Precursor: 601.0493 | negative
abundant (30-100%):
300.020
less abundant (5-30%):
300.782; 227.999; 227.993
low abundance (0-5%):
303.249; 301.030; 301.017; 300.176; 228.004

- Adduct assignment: [2M-H]-
- What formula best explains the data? C13H13Cl2NO3
- Fragment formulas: 300.020 C13H12Cl2NO3-, 227.999 C10H8Cl2NO-
- Rings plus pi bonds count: 7
- Structure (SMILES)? O=C(O)CCNC(=O)C1CC1c1cccc(Cl)c1Cl
- MS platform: Bruker timsTOF Pro 2
- CE: 40 eV
- Collision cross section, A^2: 213.0
